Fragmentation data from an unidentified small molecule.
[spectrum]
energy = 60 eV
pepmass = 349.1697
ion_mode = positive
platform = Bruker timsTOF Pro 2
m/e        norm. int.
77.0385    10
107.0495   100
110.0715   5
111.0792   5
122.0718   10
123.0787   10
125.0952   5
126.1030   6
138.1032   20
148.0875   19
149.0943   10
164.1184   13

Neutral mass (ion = [M+H]+): 349.1697 - 1.0073 = 348.1624 Da.
Accurate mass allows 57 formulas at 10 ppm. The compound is C17H24N4O2S (+1.2 ppm, 8 rings plus double bonds).
Identify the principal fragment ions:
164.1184 C9H14N3+, loss of C8H11NO2S
148.0875 C8H10N3+, loss of C9H15NO2S
138.1032 C7H12N3+, loss of C10H13NO2S
126.1030 C6H12N3+, loss of C11H13NO2S
122.0718 C6H8N3+, loss of C11H17NO2S
110.0715 C5H8N3+, loss of C12H17NO2S
77.0385 C6H5+, loss of C11H20N4O2S; phenyl
Fragment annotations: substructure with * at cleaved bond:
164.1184 *C1CCc2nc(C(C)C)nn2C1
110.0715 *c1nc(C(C)C)nn1*
77.0385 *c1ccc(*)cc1
In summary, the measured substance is CC(C)c1nc2n(n1)CC(NCc1ccc(S(C)(=O)=O)cc1)CC2, of composition C17H24N4O2S.
